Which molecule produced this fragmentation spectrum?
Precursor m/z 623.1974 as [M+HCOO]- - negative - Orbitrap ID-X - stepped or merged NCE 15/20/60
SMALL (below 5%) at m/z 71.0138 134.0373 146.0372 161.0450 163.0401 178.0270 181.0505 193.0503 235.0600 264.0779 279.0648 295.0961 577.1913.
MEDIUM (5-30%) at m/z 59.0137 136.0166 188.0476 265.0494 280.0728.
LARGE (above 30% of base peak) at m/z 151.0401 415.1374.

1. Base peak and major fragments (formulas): 577.1913 C28H33O13-, 415.1374 C22H23O8-, 193.0503 C10H9O4-, 188.0476 C11H8O3-, 151.0401 C8H7O3-, 136.0166 C7H4O3-, 134.0373 C8H6O2-, 59.0137 C2H3O2-
2. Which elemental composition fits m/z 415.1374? C22H23O8-
3. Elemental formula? C28H34O13
4. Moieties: ester; phenol; alcohol; methoxy; glycoside; benzene ring
5. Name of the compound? 8-Hydroxypinoresinol-acetat
6. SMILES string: COc1cc(C2OCC3(OC(C)=O)C(c4ccc(OC5OC(CO)C(O)C(O)C5O)c(OC)c4)OCC23)ccc1O
7. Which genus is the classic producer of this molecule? Olea
